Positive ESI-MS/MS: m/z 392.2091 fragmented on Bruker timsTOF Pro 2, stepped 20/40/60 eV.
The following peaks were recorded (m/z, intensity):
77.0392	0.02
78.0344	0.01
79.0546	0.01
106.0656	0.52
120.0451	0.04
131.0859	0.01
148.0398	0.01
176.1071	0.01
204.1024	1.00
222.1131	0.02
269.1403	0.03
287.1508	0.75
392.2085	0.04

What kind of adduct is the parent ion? [M+H]+
Peak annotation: 287.1508 C15H19N4O2+; 204.1024 C12H14NO2+; 106.0656 C7H8N+
Write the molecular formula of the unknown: C22H25N5O2
Inferred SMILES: CC1(C)CCc2[nH]c(=O)c(C(=O)Nc3ccn(CCc4ccncc4)n3)cc2C1
